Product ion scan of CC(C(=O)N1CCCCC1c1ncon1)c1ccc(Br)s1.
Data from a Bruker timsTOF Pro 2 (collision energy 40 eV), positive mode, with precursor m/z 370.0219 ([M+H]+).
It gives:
'188.938': 1.000
'84.082': 0.364
'110.020': 0.222
'154.098': 0.087
Collision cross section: 172.3
